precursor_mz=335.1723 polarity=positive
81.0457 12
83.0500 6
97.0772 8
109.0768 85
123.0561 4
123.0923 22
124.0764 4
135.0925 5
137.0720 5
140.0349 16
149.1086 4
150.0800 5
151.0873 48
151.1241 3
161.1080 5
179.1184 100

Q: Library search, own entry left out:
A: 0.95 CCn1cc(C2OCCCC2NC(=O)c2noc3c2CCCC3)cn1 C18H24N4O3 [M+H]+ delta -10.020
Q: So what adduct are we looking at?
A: [M+H]+
Q: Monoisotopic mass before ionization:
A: 334.1641
Q: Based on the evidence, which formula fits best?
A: C16H22N4O4
Q: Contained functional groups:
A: amide, methoxy, pyrazole
Q: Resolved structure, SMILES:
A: CCn1cc(C2OCCCC2NC(=O)c2cc(COC)on2)cn1
Q: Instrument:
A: Bruker timsTOF Pro 2
Q: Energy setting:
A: 40 eV
Q: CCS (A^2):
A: 183.7
